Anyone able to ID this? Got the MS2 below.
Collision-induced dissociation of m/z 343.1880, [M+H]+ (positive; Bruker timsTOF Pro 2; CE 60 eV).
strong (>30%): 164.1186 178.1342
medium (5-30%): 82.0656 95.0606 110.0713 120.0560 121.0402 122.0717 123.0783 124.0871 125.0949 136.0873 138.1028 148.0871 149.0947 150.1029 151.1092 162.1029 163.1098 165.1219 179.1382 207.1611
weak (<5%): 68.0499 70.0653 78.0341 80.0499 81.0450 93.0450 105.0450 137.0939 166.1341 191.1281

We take [M+H]+, so the intact neutral weighs 343.1880 - 1.0073 = 342.1807 Da.
Accurate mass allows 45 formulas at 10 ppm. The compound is C17H22N6O2 (+0.9 ppm, 10 rings plus double bonds).
Main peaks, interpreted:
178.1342 C10H16N3+, loss of C7H7N3O2
164.1186 C9H14N3+, loss of C8H9N3O2
162.1029 C9H12N3+, loss of C8H11N3O2
150.1029 C8H12N3+, loss of C9H11N3O2
138.1028 C7H12N3+, loss of C10H11N3O2
122.0717 C6H8N3+, loss of C11H15N3O2
121.0402 C6H5N2O+, loss of C11H18N4O
Annotation: CC(C)c1nnc2n1CC(CNCc1nc(-c3ccco3)no1)CC2, C17H22N6O2
